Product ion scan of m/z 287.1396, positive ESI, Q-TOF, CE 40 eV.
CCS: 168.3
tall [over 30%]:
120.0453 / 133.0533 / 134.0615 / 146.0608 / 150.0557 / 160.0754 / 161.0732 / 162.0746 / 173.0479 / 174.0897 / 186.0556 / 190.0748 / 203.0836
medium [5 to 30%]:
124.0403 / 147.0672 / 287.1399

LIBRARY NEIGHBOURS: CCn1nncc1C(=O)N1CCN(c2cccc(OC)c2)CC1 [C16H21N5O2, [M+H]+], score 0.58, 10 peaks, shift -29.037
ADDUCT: [M+H]+
CANDIDATE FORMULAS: C8H20ClFN6O2 (+1.0 ppm), C16H18N2O3 (+2.0 ppm), C15H23ClO3 (-4.4 ppm), C12H24ClFO4 (-8.4 ppm), C9H23FN4OS2 (+9.1 ppm); 31 CHNOPSFCl formulas within 10 ppm
FORMULA: C16H18N2O3
SMILES: c1(C)nc(C)c(C(=O)N2CC(CC)Oc3ccccc32)o1
NAME: 4-(2,4-dimethyl-1,3-oxazole-5-carbonyl)-2-ethyl-3,4-dihydro-2H-1,4-benzoxazine
